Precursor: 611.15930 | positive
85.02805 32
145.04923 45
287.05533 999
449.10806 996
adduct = [M+H]+
candidate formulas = C29H36Cl2F4OS2 (-0.1 ppm), C21H40Cl2F3O8PS (+1.6 ppm), C27H30O16 (-2.2 ppm), C17H37Cl2FN4O12S (+5.0 ppm); 507 CHNOPSFCl formulas within 5 ppm
formula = C27H30O16
fragments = 449.10806 C21H21O11+, 287.05533 C15H11O6+, 145.04923 C6H9O4+, 85.02805 C4H5O2+
class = Flavonoids
np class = Shikimates and Phenylpropanoids > Flavonoids
name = Kaempferol 3,7-diglucoside
smiles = c1(=O)c(OC2OC(CO)C(O)C(O)C2O)c(-c2ccc(O)cc2)oc2cc(OC3OC(CO)C(O)C(O)C3O)cc(O)c12
instrument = Orbitrap ID-X
collision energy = NCE 15
